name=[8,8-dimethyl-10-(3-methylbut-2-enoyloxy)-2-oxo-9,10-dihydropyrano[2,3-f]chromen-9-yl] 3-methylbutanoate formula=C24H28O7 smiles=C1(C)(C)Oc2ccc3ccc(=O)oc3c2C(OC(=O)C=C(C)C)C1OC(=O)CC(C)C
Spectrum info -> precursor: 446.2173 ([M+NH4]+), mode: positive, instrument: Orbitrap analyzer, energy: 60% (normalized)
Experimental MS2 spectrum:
57.070 = 59 "C4H9+";
83.049 = 6 "C5H7O+";
85.065 = 7 "C5H9O+";
128.062 = 6;
143.086 = 7;
153.070 = 4;
171.081 = 11 "C12H11O+";
175.039 = 100 "C10H7O3+";
181.065 = 7 "C13H9O+";
189.055 = 5 "C11H9O3+";
199.040 = 8 "C12H7O3+";
199.076 = 12 "C13H11O2+";
203.034 = 6 "C11H7O4+";
217.087 = 13 "C13H13O3+";
227.071 = 52 "C14H11O3+";
245.081 = 44 "C14H13O4+"
